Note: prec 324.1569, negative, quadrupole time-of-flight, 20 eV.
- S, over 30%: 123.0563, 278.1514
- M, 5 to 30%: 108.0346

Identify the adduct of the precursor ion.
[M+HCOO]-
MolecularFormula:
C14H21N3O3
Can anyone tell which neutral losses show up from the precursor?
CH2O2 (formic acid from the adduct) to 278.1514
Any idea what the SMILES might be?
CCC1(NC(=O)Nc2cccnc2OC)CCOCC1
